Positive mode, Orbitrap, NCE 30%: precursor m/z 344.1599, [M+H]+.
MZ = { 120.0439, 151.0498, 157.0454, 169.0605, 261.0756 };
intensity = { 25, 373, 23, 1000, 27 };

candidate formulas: C18H21N3O4 (-1.7 ppm), C13H30ClN3OS2 (+2.2 ppm), C11H27ClN5O3P (-4.0 ppm); 24 CHNOPSFCl formulas within 5 ppm
formula: C18H21N3O4
precursor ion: C18H22N3O4+
fragments: 151.0498 C7H7N2O2+
smiles: CCCCOC(=O)c1ccc(NC(=O)c2cc3n(n2)CCCO3)cc1
